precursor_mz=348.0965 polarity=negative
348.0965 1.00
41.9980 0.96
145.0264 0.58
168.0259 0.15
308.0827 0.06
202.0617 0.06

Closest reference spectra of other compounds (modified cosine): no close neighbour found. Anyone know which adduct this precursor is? [M-H]-. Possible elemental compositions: C17H14F3N3O2 (-0.1 ppm), C18H18F2NO2P (-1.6 ppm), C12H15ClF3N7 (+2.4 ppm), C9H21FN3O8P (-3.6 ppm), C12H23ClF2NO4P (+4.7 ppm); 46 CHNOPSFCl formulas within 5 ppm. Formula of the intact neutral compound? C17H14F3N3O2. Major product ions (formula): 308.0827 C17H11FN3O2-, 202.0617 C10H8N3O2-, 145.0264 C7H4F3-, 41.9980 CNO-. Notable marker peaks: 41.9980 = cyanate. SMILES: Cn1nccc1-c1ccc(CNC(=O)c2ccccc2C(F)(F)F)o1. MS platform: Orbitrap ID-X. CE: 20% (normalized).
